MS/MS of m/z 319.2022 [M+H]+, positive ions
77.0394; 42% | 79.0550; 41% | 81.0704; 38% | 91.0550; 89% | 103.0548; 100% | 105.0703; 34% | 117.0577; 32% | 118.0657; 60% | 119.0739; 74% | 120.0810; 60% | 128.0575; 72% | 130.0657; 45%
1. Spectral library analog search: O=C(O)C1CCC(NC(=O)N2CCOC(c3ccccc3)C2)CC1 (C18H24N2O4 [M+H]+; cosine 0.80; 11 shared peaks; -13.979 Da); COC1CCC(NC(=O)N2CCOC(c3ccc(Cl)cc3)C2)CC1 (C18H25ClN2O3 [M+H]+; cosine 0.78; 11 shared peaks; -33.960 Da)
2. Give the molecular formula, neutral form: C18H26N2O3
3. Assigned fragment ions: 130.0657 C9H8N+; 128.0575 C5H8N2O2+; 120.0810 C8H10N+; 119.0739 C8H9N+; 118.0657 C8H8N+; 103.0548 C8H7+; 91.0550 C7H7+; 77.0394 C6H5+
4. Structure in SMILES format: COC1CCC(NC(=O)N2CCOC(c3ccccc3)C2)CC1
5. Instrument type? Bruker timsTOF Pro 2
6. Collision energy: 60 eV
7. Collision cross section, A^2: 181.6
